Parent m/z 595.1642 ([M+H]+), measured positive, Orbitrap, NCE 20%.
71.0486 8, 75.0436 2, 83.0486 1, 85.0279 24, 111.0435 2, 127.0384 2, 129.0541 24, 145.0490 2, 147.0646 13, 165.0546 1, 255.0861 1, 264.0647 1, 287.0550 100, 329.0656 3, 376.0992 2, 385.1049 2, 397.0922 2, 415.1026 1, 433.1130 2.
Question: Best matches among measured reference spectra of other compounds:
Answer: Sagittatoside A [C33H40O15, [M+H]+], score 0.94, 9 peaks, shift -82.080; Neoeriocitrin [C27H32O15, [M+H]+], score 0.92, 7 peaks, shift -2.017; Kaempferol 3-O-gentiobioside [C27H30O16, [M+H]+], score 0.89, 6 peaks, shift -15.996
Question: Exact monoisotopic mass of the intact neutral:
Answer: 594.1585
Question: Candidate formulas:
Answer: C16H31F5N6O8S2 (+0.7 ppm), C16H34F3N4O12PS (-2.4 ppm), C16H36Cl2N4O15 (+2.5 ppm), C27H30O15 (-2.6 ppm), C20H30N6O13S (-3.8 ppm); 451 CHNOPSFCl formulas within 5 ppm
Question: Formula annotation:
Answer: C27H30O15
Question: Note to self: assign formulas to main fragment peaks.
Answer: 287.0550 C15H11O6+; 147.0646 C6H11O4+; 129.0541 C6H9O3+; 85.0279 C4H5O2+; 71.0486 C4H7O+
Question: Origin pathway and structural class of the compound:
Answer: Shikimates and Phenylpropanoids / Flavonoids / Flavonols
Question: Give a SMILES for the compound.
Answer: CC1OC(Oc2c(-c3ccc(O)cc3)oc3cc(O)cc(O)c3c2=O)C(OC2OC(CO)C(O)C(O)C2O)C(O)C1O
Question: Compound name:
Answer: Kaempferol-3-O-glucosyl(1-2)rhamnoside
Question: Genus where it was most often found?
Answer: Ginkgo
